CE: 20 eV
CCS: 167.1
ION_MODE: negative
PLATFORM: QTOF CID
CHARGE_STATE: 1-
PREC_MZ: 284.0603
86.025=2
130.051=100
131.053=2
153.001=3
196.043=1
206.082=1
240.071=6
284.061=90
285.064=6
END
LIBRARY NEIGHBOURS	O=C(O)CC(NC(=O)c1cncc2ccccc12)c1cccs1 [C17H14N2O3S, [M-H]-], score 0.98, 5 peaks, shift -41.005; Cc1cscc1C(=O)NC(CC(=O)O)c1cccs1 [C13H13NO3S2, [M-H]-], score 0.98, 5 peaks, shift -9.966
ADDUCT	[M-H]-
CANDIDATE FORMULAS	C12H15NO5S (+1.7 ppm), C14H12N3O2P (+3.0 ppm), C13H17ClNO2P (-3.4 ppm), C8H6F3N9 (-7.9 ppm), C18H8FN3 (-9.3 ppm); 34 CHNOPSFCl formulas within 10 ppm
FORMULA	C12H15NO5S
FRAGMENTS	240.071 C11H14NO3S-; 130.051 C5H8NO3-
RDBE	6
NAME	3-[(1,4-dioxan-2-yl)formamido]-3-(thiophen-2-yl)propanoic acid
SMILES	c1csc(C(CC(=O)O)NC(=O)C2COCCO2)c1
